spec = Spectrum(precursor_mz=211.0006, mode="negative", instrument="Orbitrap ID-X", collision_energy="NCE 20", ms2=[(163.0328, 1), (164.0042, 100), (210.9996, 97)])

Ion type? [M-H]-
Which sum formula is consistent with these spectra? C8H8N2OS2
What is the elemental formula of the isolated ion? C8H7N2OS2-
Fragmentation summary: 164.0042 C7H4N2OS-
Sum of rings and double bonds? 6
Annotated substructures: aniline nitrogen; thioether; benzene ring
Best-matching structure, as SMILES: CSC1=N[S+]([O-])c2ccccc2N1
